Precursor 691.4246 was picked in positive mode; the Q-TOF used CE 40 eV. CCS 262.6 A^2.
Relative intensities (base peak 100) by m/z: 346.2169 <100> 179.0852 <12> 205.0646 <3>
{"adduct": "[2M+H]+", "formula": "C16H31N3O3S", "smiles": "CC1(C)CCC(CNC(=O)N2CCC(CS(N)(=O)=O)CC2)CC1", "name": "N-[(4,4-dimethylcyclohexyl)methyl]-4-(sulfamoylmethyl)piperidine-1-carboxamide"}
